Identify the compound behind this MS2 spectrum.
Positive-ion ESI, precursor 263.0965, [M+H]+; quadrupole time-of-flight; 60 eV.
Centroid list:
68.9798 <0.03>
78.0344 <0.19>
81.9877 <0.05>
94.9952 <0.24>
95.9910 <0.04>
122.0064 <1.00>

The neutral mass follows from [M+H]+ as 263.0965 - 1.0073 = 262.0892 Da.
Elemental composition C12H14N4OS (+1.5 ppm, RDBE 8), picked from 24 formulas within 10 ppm.
Fragment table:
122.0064 C6H4NS+, loss of C6H11N3O
94.9952 C5H3S+, loss of C7H12N4O
81.9877 C4H2S+, loss of C8H13N4O
Observed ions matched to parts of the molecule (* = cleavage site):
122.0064 *Cc1cc(C#N)cs1
94.9952 *Cc1cc(*)cs1
81.9877 *c1csc(*)c1
The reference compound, CC(C)(C)c1nnc(NCc2cc(C#N)cs2)o1, has the formula C12H14N4OS.
